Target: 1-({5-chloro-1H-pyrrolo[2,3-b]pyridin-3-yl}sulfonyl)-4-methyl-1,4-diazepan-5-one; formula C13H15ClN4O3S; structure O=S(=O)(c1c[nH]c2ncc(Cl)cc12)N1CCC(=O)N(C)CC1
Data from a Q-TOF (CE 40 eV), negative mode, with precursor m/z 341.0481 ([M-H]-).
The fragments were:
149.999 100
213.961 38
165.994 35
341.048 10
